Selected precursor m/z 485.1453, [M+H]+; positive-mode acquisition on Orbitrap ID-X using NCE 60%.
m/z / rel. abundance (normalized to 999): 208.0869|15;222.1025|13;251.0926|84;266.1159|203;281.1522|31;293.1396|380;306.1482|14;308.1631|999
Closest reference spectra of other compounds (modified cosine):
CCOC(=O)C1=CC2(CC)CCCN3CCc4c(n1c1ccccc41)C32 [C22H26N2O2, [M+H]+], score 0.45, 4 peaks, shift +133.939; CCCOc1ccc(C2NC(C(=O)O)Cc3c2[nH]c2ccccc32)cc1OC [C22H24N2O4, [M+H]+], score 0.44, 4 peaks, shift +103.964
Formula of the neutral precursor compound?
C24H22F2N4O3S
Neutral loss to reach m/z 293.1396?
C7H6F2O2S
What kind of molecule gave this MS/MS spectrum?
Phenylbenzimidazoles
What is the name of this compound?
4-[5-(3,5-DIFLUOROBENZENESULFONAMIDO)-1-METHYL-1H-1,3-BENZODIAZOL-2-YL]-N-(PROPAN-2-YL)BENZAMIDE
Tentative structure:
c1c(F)cc(S(=O)(=O)Nc2ccc3c(c2)nc(-c2ccc(C(=O)NC(C)C)cc2)n3C)cc1F
